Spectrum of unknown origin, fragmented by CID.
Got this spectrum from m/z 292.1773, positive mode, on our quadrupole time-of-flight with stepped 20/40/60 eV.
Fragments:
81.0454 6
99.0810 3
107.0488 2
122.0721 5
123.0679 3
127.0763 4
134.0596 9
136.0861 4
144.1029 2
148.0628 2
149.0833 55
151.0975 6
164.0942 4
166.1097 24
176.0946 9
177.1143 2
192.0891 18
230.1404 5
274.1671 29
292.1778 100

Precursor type [M+H]+; M(neutral) = 292.1773 - 1.0073 = 291.1700 Da.
Searched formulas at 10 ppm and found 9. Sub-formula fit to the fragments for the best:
C14H21N5O2 +1.7 ppm, 100%
C11H22FN5O3 -2.2 ppm, 89%
C12H26N3O3P -4.0 ppm, 90%
C13H26ClN3O2 -4.6 ppm, 84%
C9H22ClN9 +4.7 ppm, 66%
Since C14H21N5O2 explains more fragment intensity than any rival, it was chosen (+1.7 ppm, RDBE 7).
So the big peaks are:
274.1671 C14H20N5O+, loss of water (H2O)
230.1404 C12H16N5+, loss of C2H6O2
192.0891 C8H10N5O+, loss of C6H12O
176.0946 C8H10N5+, loss of C6H12O2
166.1097 C7H12N5+, loss of C7H10O2
151.0975 C7H11N4+, loss of C7H11NO2
149.0833 C7H9N4+, loss of C7H13NO2
Annotation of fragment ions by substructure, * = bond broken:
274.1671 *CCCC(C(=O)Nc1n[nH]c2c1c(CC)nn2C)C(*)C
192.0891 *C(=O)Nc1n[nH]c2c1c(CC)nn2C
166.1097 *Nc1n[nH]c2c1c(CC)nn2C
151.0975 *c1n[nH]c2c1c(CC)nn2C
The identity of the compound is CCc1nn(C)c2[nH]nc(NC(=O)C3CCCOC3C)c12, formula C14H21N5O2.
